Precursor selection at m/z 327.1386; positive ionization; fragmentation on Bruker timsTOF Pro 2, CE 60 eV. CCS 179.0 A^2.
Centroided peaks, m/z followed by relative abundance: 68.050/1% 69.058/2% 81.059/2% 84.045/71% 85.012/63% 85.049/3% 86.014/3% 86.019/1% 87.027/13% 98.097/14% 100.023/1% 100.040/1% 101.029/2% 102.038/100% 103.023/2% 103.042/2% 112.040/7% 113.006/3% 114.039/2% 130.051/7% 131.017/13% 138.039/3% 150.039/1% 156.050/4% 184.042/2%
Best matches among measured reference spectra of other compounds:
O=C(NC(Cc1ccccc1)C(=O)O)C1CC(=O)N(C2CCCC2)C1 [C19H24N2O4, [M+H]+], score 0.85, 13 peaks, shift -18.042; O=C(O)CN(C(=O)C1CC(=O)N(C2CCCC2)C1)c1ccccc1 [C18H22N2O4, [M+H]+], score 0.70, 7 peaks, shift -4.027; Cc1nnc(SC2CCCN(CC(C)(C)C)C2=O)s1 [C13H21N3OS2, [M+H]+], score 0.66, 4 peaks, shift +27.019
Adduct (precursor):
[M+H]+
Possible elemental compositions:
C15H19F5O2 (+2.5 ppm), C15H22N2O4S (+4.0 ppm), C16H15FN6O (+6.7 ppm), C9H23N6O3PS (+7.1 ppm); 53 CHNOPSFCl formulas within 10 ppm
Give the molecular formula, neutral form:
C15H22N2O4S
Q: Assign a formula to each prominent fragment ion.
102.038 C4H8NS+; 85.012 C4H5S+; 84.045 C4H6NO+
Suggested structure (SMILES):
O=C(NC1(C(=O)O)CCSC1)C1CC(=O)N(C2CCCC2)C1
